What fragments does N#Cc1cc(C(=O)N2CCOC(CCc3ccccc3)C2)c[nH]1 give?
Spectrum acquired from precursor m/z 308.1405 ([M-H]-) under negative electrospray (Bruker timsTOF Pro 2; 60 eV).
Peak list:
# Mass	rel_int	Annotation
174.070	2
172.052	3	C9H6N3O-
160.053	2	C8H6N3O-
146.036	12	C7H4N3O-
119.025	4	C6H3N2O-
118.018	15	C6H2N2O-
117.046	3	C7H5N2-
116.025	8	C6H2N3-
105.021	2	C6H3NO-
104.037	5	C6H4N2-
90.022	100	C5H2N2-
